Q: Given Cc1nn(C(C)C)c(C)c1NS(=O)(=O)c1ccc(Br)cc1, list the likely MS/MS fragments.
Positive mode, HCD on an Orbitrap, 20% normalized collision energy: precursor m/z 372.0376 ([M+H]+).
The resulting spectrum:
- BIG PEAKS [over 30%]: 110.071; 329.990; 372.037
- MID-SIZE PEAKS [5 to 30%]: 138.103; 152.118; 153.126
- SMALL PEAKS [up to 5%]: 111.079
